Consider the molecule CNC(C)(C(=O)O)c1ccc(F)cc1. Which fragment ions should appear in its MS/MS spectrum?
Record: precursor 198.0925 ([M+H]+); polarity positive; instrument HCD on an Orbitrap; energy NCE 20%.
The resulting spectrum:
strong (>30%): 121.045 167.050
medium (5-30%): 139.055 149.040
weak (<5%): 116.005 198.093
